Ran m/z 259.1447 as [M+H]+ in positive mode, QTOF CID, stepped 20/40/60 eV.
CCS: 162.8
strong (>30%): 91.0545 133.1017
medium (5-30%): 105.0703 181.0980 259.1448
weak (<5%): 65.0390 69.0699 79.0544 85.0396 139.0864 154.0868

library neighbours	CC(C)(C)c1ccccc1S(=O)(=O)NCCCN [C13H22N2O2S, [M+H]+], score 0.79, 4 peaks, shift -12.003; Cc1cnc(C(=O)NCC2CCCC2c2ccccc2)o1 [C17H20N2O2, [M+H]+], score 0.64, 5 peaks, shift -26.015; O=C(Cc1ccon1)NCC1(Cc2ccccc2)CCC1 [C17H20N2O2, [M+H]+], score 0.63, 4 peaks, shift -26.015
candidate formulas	C8H18N8S (-0.3 ppm), C10H21F3N2S (-1.3 ppm), C15H18N2O2 (+2.3 ppm), C10H18F4N2O (+7.4 ppm); 13 CHNOPSFCl formulas within 10 ppm
formula	C15H18N2O2
precursor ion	C15H19N2O2+
groups	amide, benzene ring
smiles	CC(C)C(CC(=O)Nc1cnoc1)c1ccccc1
